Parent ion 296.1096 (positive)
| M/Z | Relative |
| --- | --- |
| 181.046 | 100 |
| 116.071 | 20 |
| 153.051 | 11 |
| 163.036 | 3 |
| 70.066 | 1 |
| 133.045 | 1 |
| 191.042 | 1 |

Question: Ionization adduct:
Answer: [M+H]+
Question: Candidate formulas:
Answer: C15H15F2NO3 (+1.1 ppm), C13H17F4NS (+1.8 ppm), C10H18FN3O4S (+7.2 ppm), C8H18FN7S2 (-8.8 ppm); 31 CHNOPSFCl formulas within 10 ppm
Question: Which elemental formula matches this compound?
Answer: C15H15F2NO3
Question: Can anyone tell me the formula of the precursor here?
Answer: C15H16F2NO3+
Question: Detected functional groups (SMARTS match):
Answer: carboxylic acid; amide; benzene ring; aryl fluoride
Question: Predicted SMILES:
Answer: O=C(O)CN(C(=O)C1CC1c1ccc(F)cc1F)C1CC1
Question: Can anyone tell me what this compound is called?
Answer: 2-{N-cyclopropyl-1-[2-(2,4-difluorophenyl)cyclopropyl]formamido}acetic acid
Question: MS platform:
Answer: Bruker timsTOF Pro 2
Question: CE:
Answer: 20 eV
Question: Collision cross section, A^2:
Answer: 163.3
